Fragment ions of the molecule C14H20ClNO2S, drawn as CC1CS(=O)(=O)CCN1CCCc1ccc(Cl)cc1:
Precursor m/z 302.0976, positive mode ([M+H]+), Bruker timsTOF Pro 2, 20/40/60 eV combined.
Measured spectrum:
strong (>30%): 125.0159 [C7H6Cl+] 302.0985 [C14H21ClNO2S+]
medium (5-30%): 89.0388 [C7H5+] 117.0704 [C9H9+] 150.0590 [C5H12NO2S+]
weak (<5%): 99.0000 152.0389 [C9H9Cl+] 153.0468 [C9H10Cl+] 164.0743 [C6H14NO2S+] 196.0893 [C11H15ClN+]
